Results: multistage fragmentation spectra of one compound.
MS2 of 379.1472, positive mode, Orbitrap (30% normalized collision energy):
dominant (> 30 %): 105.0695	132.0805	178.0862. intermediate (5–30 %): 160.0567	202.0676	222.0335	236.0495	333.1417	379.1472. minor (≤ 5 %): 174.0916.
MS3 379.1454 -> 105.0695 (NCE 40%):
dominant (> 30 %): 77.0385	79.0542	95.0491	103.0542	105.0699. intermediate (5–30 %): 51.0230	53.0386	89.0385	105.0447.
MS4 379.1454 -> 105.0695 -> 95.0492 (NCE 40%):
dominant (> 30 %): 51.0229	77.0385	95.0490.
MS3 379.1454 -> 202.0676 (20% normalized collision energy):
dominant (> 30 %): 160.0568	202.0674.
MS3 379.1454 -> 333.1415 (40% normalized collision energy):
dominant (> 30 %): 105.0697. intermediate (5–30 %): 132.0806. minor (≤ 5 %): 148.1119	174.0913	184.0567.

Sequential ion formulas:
C19H21F2N2O4+ -(C11H12F2N2O4)-> C8H9+
C19H21F2N2O4+ -(C10H11NO2)-> C9H10F2NO2+
C19H21F2N2O4+ -(CH2O2)-> C18H19F2N2O2+
Adduct	[M+H]+
Formula	C19H20F2N2O4
Smiles	O=C(CC(NCCc1ccccc1)C(=O)O)Nc1ccc(OC(F)F)cc1
